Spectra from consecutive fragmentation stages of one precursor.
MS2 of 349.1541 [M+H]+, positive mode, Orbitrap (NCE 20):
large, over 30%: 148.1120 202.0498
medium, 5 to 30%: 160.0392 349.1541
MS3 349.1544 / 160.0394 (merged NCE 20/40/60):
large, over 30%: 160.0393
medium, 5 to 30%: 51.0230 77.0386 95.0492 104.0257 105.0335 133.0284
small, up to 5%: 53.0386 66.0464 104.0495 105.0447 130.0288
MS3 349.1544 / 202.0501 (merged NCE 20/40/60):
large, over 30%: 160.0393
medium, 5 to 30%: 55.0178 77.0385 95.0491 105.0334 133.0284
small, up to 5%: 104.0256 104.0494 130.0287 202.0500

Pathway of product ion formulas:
C21H21N2O3+, minus C12H15NO gives C9H6NO2+
C21H21N2O3+, minus C10H13N gives C11H8NO3+
Formula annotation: C21H20N2O3
SMILES: CC1CN(C(=O)CCN2C(=O)c3ccccc3C2=O)Cc2ccccc21
